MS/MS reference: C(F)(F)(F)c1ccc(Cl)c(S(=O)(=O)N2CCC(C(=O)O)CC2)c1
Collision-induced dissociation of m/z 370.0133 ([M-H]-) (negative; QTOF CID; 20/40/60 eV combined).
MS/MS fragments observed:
77.9654	5
132.0197	3
145.0275	15
158.0224	3
160.0139	5
176.0092	3
178.9886	26
193.9983	7
208.9896	13
221.9862	6
242.9502	22
257.9621	35
290.0478	19
326.0235	21
334.0365	100
370.0145	67
CCS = 177.9
